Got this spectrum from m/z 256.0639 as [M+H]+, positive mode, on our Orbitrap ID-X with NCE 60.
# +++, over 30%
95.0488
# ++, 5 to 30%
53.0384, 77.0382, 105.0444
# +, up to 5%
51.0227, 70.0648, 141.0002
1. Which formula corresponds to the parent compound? C11H13NO4S
2. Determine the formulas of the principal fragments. 77.0382 C6H5+, 53.0384 C4H5+, 51.0227 C4H3+
3. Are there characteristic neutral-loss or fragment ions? 77.0382 = phenyl; 70.0648 = pyrrolinium (proline/pyrrolidine immonium)
4. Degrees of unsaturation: 6
5. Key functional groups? carboxylic acid, sulfonamide, benzene ring, pyrrolidine
6. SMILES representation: O=C(O)C1CCCN1S(=O)(=O)c1ccccc1
